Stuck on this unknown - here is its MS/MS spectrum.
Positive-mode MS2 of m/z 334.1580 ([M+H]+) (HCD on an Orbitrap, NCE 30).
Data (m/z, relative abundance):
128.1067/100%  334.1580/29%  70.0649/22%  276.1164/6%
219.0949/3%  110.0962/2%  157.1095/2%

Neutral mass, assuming [M+H]+: 334.1580 - 1.0073 = 333.1507 Da.
Taking C17H23N3O2S from the 24 candidates at 5 ppm (-1.1 ppm error, RDBE 8).
Top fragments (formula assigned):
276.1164 C14H18N3OS+, loss of C3H6O
128.1067 C7H14NO+, loss of C10H10N2OS
70.0649 C4H8N+, loss of C13H16N2O2S
For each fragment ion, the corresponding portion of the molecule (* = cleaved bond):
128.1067 *CN1CC(C)OC(C)C1
Formula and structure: C17H23N3O2S; N#Cc1c(NC(=O)CN2CC(C)OC(C)C2)sc2c1CCCC2
